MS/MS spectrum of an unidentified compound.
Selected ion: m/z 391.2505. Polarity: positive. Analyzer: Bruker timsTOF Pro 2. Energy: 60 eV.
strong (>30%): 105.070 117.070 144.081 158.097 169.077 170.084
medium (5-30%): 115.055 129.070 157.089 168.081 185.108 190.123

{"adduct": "[M+H]+", "formula": "C24H30N4O", "smiles": "C(NCc1ccc(C)cc1-c1cnn(C)c1)c1ccccc1CN1CCC(O)C1"}
